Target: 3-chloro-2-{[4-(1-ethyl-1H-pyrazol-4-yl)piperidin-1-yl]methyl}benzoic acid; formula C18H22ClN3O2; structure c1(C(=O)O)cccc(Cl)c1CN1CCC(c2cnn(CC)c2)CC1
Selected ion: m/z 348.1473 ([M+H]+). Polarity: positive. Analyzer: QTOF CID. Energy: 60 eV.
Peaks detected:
m/z (Th)	Abund
169.005	1000
77.039	512
89.039	294
125.016	255
180.021	182
113.015	145
123.092	142
166.990	132
CCS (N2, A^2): 184.3
